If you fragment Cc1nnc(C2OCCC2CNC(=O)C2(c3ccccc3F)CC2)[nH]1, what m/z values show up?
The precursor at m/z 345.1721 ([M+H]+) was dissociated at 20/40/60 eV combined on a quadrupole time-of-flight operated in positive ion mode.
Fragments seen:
mid-size peaks [5-30%]: 166.098 133.045 109.045
big peaks [above 30% of base peak]: 135.061 345.173 154.098 115.055 136.087
